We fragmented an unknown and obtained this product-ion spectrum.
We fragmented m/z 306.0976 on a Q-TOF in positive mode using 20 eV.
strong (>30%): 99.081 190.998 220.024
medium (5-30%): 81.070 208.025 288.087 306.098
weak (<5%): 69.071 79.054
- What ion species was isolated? [M+H]+
- Formula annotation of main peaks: 288.087 C13H16F2NO2S+; 220.024 C8H8F2NO2S+; 190.998 C7H5F2O2S+; 99.081 C6H11O+; 81.070 C6H9+
- What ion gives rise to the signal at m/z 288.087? C13H16F2NO2S+
- Which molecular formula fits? C13H17F2NO3S
- Please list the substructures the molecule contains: sulfonamide; benzene ring; aryl fluoride
- Translate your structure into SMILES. Cc1cc(F)c(S(=O)(=O)NCC2CCOCC2)cc1F
